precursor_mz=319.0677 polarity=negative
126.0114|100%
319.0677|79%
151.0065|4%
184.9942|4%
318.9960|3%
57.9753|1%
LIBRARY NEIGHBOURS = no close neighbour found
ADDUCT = [M-H]-
FORMULA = C16H17ClN2OS
PRECURSOR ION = C16H16ClN2OS-
FRAGMENTS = 184.9942 C7H6ClN2S-, 126.0114 C6H5ClN-
SMILES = N(CCc1ccc(OC)cc1)C(=S)Nc1cccc(Cl)c1
INSTRUMENT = Orbitrap ID-X
COLLISION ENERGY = NCE 15%
